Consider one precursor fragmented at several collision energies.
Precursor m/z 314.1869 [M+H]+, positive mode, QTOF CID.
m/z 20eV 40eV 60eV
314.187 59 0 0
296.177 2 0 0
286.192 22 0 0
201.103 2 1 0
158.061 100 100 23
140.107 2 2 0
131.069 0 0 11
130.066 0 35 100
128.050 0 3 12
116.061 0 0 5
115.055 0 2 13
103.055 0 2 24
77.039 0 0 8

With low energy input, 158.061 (C10H8NO+) is the prominent product ion; with high energy input, 130.066 (C9H8N+) is.
Formula	C18H23N3O2
Name	3-[(2-methyl-3-oxo-2-propylpiperazin-1-yl)methyl]-1,2-dihydroquinolin-2-one
Smiles	CCCC1(C)C(=O)NCCN1Cc1cc2ccccc2[nH]c1=O
